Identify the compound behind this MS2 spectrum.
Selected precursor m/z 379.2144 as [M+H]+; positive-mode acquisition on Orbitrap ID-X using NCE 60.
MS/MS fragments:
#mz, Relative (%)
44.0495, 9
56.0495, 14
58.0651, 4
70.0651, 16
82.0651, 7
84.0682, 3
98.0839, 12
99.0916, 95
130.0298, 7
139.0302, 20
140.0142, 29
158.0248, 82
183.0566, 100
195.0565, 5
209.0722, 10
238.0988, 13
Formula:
C19H27FN4O3
What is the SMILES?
CC1CCC(NC(=O)CN2CCN(C(=O)c3cc(F)c[nH]c3=O)CC2)CC1
Give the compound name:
2-[4-(5-fluoro-2-hydroxypyridine-3-carbonyl)piperazin-1-yl]-N-(4-methylcyclohexyl)acetamide
